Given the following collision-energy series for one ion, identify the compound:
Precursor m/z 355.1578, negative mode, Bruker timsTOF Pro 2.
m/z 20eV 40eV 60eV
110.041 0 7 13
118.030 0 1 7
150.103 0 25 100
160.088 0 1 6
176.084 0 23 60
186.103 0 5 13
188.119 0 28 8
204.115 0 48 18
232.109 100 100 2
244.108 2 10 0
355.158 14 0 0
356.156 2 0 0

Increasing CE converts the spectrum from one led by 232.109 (C12H14N3O2-) to one led by 150.103 (C8H12N3-).
{"adduct": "[M-H]-", "fragments": "232.109 C12H14N3O2-; 204.115 C11H14N3O-; 188.119 C11H14N3-; 186.103 C11H12N3-; 150.103 C8H12N3-; 110.041 C6H5FN-", "formula": "C19H21FN4O2", "smiles": "C1CCC(c2cc(NC(=O)C3CC(=O)N(c4ccccc4F)C3)n[nH]2)C1", "name": "N-(5-cyclopentyl-1H-pyrazol-3-yl)-1-(2-fluorophenyl)-5-oxopyrrolidine-3-carboxamide"}
